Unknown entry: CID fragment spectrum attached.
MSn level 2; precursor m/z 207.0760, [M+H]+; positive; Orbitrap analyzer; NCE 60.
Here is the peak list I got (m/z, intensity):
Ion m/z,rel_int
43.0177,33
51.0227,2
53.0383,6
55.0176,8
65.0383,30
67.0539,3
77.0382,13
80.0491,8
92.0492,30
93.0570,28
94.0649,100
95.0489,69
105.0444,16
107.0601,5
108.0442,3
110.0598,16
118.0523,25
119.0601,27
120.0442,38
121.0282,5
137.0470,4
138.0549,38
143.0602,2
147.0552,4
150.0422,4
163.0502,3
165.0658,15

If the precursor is [M+H]+, then M = 207.0760 - 1.0073 = 206.0687 Da.
At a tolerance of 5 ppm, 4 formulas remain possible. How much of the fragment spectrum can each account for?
C8H12F2N2S -1.0 ppm, 42%
C10H10N2O3 -2.0 ppm, 100%
C5H11ClN6O +2.1 ppm, 29%
C5H10F4N2O2 +4.3 ppm, 0%
Note: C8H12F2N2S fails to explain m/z 95.0489, but C10H10N2O3 accounts for it as C6H7O+.
Most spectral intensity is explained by C10H10N2O3; it sits at -2.0 ppm with RDBE 7.
What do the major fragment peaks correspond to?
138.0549 C7H8NO2+, loss of C3H3NO
120.0442 C7H6NO+, loss of C3H5NO2
95.0489 C6H7O+, loss of C4H4N2O2
94.0649 C6H8N+, loss of C4H3NO3
43.0177 C2H3O+, loss of C8H8N2O2
These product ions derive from O=C1CCNc2ccc(C(=O)O)cc2N1, molecular formula C10H10N2O3.
